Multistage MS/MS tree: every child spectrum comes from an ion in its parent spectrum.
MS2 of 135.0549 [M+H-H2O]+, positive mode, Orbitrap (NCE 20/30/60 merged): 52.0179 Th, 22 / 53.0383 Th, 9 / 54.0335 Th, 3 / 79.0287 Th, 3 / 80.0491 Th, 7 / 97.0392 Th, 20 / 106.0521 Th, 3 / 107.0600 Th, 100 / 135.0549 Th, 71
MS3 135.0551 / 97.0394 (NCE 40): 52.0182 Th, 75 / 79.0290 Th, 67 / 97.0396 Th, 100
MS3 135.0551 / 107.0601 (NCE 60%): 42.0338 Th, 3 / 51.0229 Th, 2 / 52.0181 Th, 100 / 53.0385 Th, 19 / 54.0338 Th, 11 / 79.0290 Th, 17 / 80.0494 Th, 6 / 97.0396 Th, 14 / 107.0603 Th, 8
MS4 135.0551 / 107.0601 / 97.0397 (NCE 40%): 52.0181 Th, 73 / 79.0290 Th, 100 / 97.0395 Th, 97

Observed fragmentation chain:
C7H7N2O+, minus C3H2 gives C4H5N2O+
C7H7N2O+, minus CO gives C6H7N2+
Q: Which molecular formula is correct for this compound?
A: C7H8N2O2
Q: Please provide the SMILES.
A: O=C(O)CCc1cnccn1
Q: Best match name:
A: 3-(Pyrazin-2-yl)propanoic acid
